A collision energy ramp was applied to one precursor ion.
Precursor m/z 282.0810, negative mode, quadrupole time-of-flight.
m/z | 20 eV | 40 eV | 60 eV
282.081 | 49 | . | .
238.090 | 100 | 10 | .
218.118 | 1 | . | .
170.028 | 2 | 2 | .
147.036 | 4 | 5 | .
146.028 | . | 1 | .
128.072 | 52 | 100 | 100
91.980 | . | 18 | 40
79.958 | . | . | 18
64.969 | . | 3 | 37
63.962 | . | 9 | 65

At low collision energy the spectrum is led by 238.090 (C12H16NO2S-); at high energy, 128.072 (C6H10NO2-) takes over.
Precursor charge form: [M-H]-. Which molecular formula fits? C13H17NO4S. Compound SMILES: O=C(O)C1CCCN(S(=O)(=O)Cc2ccccc2)C1.
